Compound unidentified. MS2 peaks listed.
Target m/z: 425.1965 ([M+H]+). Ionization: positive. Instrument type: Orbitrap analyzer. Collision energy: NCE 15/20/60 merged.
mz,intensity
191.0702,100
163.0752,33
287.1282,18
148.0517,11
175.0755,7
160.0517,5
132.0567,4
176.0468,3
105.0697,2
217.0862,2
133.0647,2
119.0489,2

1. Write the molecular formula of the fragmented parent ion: C25H29O6+
2. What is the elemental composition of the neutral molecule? C25H28O6
3. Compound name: FLLL31
4. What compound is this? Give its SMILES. COc1ccc(C=CC(=O)C(C)(C)C(=O)C=Cc2ccc(OC)c(OC)c2)cc1OC
